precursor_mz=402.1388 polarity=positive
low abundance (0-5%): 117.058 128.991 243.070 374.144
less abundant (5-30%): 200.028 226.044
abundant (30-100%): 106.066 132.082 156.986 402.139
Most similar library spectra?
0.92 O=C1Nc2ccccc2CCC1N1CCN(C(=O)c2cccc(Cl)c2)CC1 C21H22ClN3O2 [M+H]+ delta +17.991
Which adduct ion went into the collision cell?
[M+H]+
Neutral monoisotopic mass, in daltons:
401.1306
Formula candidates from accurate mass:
C21H21ClFN3O2 (+2.2 ppm), C18H25Cl2F4N (+3.8 ppm), C14H20FN7O4S (+8.4 ppm), C15H26ClF2N3O3S (-9.0 ppm); 134 CHNOPSFCl formulas within 10 ppm
Empirical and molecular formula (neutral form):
C21H21ClFN3O2
Main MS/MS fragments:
374.144 C20H22ClFN3O+; 226.044 C11H10ClFNO+; 200.028 C9H8ClFNO+; 156.986 C7H3ClFO+; 128.991 C6H3ClF+
Neutral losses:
CO (carbon monoxide) to 374.144
Candidate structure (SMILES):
c1ccc2c(c1)NC(=O)C(N1CCN(C(=O)c3c(F)cccc3Cl)CC1)CC2
MS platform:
Bruker timsTOF Pro 2
Energy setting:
stepped 20/40/60 eV
CCS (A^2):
195.1
